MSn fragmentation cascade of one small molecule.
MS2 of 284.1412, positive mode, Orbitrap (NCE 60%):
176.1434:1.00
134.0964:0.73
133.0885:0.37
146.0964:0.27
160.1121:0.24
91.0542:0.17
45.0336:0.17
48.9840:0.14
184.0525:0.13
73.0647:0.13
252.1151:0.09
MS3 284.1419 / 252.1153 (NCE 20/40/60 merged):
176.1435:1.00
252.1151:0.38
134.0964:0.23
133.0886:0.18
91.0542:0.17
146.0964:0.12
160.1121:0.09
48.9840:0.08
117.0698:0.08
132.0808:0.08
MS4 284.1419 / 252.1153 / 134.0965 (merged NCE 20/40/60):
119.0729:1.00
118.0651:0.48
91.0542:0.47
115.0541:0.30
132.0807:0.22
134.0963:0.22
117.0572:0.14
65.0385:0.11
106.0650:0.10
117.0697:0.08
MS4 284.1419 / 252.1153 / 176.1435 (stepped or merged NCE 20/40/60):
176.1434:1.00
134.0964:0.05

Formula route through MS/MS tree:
C15H23ClNO2+, minus CH4O gives C14H19ClNO+, minus C5H7ClO gives C9H12N+
C15H23ClNO2+, minus CH4O gives C14H19ClNO+, minus C2HClO gives C12H18N+
ADDUCT: [M+H]+
FORMULA: C15H22ClNO2
CLASS: Benzenoids > Benzene and substituted derivatives > Anilides
SMILES: c1ccc(CC)c(N(C(=O)CCl)C(C)COC)c1C
NAME: S-Metolachlor
